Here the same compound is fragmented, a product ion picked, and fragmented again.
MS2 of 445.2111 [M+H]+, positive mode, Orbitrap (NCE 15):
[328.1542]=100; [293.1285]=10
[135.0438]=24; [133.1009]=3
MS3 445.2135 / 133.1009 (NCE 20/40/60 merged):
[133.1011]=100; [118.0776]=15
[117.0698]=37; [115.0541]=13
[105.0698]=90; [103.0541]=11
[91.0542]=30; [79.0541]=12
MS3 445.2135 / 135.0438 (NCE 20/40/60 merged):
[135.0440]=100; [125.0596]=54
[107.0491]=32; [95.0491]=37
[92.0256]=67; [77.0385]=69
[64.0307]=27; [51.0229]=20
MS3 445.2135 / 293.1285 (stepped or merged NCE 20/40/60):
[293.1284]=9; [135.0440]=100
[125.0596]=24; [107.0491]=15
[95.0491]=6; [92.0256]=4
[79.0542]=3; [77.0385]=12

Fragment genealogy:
C27H29N2O4+, minus C17H16N2O4 gives C10H13+
C27H29N2O4+, minus C19H22N2O2 gives C8H7O2+
C27H29N2O4+, minus C9H12O2 gives C18H17N2O2+
1. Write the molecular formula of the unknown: C27H28N2O4
2. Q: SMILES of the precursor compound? CCOc1ccc(C(CNC(=O)c2cccc(OC)c2)c2c[nH]c3ccccc23)cc1OC
